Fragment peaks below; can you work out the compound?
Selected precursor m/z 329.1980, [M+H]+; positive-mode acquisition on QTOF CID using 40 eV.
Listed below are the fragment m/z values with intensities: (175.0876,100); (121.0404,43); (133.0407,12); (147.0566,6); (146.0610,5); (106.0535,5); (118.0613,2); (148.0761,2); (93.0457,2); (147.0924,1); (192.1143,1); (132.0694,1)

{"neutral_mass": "328.1899", "precursor_ion": "C18H25N4O2+", "fragments": "175.0876 C10H11N2O+; 147.0566 C8H7N2O+; 146.0610 C9H8NO+; 133.0407 C7H5N2O+; 121.0404 C6H5N2O+", "formula": "C18H24N4O2", "smiles": "O=C1CCC(NC(=O)c2ccc(NCC3CC3)nc2)C(C2CC2)N1"}
